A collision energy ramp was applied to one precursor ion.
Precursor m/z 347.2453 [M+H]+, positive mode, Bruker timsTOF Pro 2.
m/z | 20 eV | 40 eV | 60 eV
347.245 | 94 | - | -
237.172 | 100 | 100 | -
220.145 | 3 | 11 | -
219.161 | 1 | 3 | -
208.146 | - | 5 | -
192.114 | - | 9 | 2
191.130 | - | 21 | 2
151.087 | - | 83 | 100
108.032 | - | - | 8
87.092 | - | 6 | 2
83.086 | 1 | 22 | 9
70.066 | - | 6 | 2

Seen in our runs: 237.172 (C12H21N4O+) tops the low-energy scan, 151.087 (C8H11N2O+) tops the high-energy scan.
Identify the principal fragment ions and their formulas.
237.172 C12H21N4O+; 220.145 C12H18N3O+; 191.130 C10H15N4+; 151.087 C8H11N2O+; 83.086 C6H11+
Identify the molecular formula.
C19H30N4O2
SMILES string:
C1C(NC(=O)c2cc(CC(C)C)n[nH]2)CCN1C(=O)C1CCCCC1
